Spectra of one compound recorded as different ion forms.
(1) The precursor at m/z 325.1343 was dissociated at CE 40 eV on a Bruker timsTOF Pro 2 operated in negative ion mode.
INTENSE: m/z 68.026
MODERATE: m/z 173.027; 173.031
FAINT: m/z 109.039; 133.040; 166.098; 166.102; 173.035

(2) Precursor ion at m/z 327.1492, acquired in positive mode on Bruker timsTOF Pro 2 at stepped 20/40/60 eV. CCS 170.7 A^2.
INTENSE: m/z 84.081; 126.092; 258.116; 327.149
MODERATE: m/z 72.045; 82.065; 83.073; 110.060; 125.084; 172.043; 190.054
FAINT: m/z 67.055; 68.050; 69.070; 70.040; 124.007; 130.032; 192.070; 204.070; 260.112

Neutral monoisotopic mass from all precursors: 326.1416 from 325.1343 as [M-H]-; 326.1419 from 327.1492 as [M+H]+.
What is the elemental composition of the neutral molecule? C14H22N4O3S
Base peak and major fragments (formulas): from the [M-H]- precursor, 173.027 C7H9O3S-; 68.026 C2H2N3-
Best-matching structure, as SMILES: C1CCCC1S(=O)(=O)CC(=O)N1CCCC(n2cncn2)C1
